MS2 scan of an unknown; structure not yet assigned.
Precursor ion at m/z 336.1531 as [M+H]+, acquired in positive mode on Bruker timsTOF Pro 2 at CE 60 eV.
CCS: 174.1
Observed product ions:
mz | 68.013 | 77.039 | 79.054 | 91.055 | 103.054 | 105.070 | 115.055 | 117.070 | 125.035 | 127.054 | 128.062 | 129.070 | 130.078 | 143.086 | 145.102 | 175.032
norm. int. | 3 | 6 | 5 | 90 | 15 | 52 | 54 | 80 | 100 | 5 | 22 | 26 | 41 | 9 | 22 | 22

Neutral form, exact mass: 335.1445. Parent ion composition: C17H20F2N3O2+. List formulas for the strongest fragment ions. 145.102 C11H13+, 130.078 C5H9FN3+, 129.070 C10H9+, 125.035 C5H5N2O2+, 117.070 C9H9+, 115.055 C9H7+, 105.070 C8H9+, 91.055 C7H7+. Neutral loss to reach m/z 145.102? C6H7F2N3O2. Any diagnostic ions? 91.055 = benzyl/tropylium. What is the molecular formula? C17H19F2N3O2. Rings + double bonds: 9. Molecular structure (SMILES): Cn1nc(C(=O)NCC2CCCc3ccccc32)cc1OC(F)F.
